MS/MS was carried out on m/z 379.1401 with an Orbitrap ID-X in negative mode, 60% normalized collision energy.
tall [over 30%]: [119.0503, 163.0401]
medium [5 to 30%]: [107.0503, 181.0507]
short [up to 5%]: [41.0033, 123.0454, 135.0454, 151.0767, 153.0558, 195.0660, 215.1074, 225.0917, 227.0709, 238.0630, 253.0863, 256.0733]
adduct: [M-H]-
neutral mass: 380.1471
precursor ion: C19H23O8-
formula: C19H24O8
name: methyl 2-(4,5-dihydroxy-6-methoxy-3,6-dimethyl-2-oxocyclohex-3-en-1-yl)oxy-4-hydroxy-3,6-dimethylbenzoate
smiles: COC(=O)c1c(C)cc(O)c(C)c1OC1C(=O)C(C)=C(O)C(O)C1(C)OC
reported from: Penicillium roseopurpureum
